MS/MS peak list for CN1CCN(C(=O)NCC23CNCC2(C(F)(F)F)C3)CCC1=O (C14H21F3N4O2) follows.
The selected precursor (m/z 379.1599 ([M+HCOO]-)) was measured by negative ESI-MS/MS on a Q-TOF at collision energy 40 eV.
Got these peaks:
mz Height
333.1553 0.15
313.1491 0.51
248.1002 0.08
228.0960 0.29
201.0843 0.09
193.0375 0.09
192.0464 0.09
191.0439 0.08
191.0383 0.52
185.0525 0.55
165.0468 0.09
162.0693 0.06
159.0734 0.64
139.0671 1.00
127.0876 0.12
122.0379 0.06
111.0038 0.12
111.0006 0.05
92.0530 0.07
84.0463 0.24
